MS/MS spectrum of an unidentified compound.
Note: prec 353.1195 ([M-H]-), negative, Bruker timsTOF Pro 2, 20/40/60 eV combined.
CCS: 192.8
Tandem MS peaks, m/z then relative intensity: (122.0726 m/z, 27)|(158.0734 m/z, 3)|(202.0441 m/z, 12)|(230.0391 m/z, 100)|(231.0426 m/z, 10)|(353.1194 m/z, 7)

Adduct [M-H]- -> M = 353.1195 + 1.0073 = 354.1268 Da
Mass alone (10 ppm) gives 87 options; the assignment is C17H18N6OS, error +1.4 ppm, RDBE 12.
Can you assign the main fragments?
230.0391 C11H8N3OS-, loss of C6H9N3
202.0441 C10H8N3S-, loss of C7H9N3O
158.0734 C9H8N3-, loss of C8H9N3OS
Fragment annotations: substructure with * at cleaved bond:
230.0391 *Sc1nnc(-c2cccc(C)c2)n1CC(*)=O
202.0441 *Cn1c(S*)nnc1-c1cccc(C)c1
158.0734 *c1nnc(-c2cccc(C)c2)n1*
It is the C17H18N6OS compound drawn as Cc1cccc(-c2nnc(Sc3cc(C)nc(C)n3)n2CC(N)=O)c1.
